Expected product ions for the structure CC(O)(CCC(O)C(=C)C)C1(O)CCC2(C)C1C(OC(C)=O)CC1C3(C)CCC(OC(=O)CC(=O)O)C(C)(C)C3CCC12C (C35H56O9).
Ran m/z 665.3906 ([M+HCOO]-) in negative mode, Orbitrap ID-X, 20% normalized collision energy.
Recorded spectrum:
59.013 100
491.373 88
533.382 17
